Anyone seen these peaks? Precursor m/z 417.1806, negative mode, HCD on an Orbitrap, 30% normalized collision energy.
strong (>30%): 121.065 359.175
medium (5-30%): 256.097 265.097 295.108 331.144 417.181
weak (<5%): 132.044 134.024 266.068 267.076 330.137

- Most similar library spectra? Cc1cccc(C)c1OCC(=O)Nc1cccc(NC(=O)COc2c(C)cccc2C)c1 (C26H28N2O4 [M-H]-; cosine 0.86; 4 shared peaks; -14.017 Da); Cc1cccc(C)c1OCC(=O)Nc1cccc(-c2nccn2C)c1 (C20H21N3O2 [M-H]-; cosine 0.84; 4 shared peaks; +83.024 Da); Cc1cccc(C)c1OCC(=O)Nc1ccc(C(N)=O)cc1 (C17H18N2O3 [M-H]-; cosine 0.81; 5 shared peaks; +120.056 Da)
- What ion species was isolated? [M-H]-
- Neutral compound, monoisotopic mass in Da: 418.1893
- Which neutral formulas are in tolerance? C16H32ClFN2O7 (-0.8 ppm), C12H29Cl2FN10O (-1.9 ppm), C21H22N8O2 (+3.1 ppm), C25H26N2O4 (-3.3 ppm), C14H32Cl2N6O4 (+4.0 ppm); 68 CHNOPSFCl formulas within 5 ppm
- Provide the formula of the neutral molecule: C25H26N2O4
- Which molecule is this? 3-{[(2,6-dimethylphenoxy)acetyl]amino}-N-(2-ethoxyphenyl)benzamide
- Identify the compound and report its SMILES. CCOc1ccccc1NC(=O)c1cccc(NC(=O)COc2c(C)cccc2C)c1
